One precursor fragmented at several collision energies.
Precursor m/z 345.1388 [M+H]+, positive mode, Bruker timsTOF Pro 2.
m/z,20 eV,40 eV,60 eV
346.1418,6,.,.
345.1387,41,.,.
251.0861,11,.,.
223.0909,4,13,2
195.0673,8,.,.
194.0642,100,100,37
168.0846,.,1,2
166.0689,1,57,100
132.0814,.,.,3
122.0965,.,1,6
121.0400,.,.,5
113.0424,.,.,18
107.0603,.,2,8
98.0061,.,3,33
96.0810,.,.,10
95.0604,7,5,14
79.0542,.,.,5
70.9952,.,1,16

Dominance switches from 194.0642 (C10H12NOS+) to 166.0689 (C9H12NS+) across the collision energy range.
Q: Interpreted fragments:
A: 251.0861 C12H15N2O2S+, 223.0909 C11H15N2OS+, 194.0642 C10H12NOS+, 166.0689 C9H12NS+, 98.0061 C4H4NS+, 95.0604 C5H7N2+
Q: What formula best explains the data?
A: C17H20N4O2S
Q: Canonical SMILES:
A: Cc1nc(C2CCCC2)sc1C(=O)NCC(=O)Nc1cccnc1
